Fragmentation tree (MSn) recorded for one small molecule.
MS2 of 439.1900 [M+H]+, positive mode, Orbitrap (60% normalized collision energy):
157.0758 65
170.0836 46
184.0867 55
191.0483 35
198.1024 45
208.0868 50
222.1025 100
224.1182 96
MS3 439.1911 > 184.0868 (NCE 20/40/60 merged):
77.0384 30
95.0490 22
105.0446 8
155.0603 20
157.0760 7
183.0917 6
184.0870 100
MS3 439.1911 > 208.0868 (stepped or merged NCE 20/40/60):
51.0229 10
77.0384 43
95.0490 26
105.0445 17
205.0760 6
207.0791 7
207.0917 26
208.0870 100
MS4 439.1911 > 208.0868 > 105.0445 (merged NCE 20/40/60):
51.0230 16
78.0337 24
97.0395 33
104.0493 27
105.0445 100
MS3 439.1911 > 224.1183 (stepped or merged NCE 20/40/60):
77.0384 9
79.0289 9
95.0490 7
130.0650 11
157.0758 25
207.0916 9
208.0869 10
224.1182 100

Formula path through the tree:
C22H27N6O2S+ -(C11H17N3O2S)-> C11H10N3+
C22H27N6O2S+ -(C9H17N3O2S)-> C13H10N3+ -(C7H5N)-> C6H5N2+
C22H27N6O2S+ -(C8H13N3O2S)-> C14H14N3+
Elemental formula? C22H26N6O2S. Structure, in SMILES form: N1(c2ccc(-c3ccccc3)nn2)CC2CN(S(=O)(=O)c3cn(CC)c(C)n3)CC2C1.
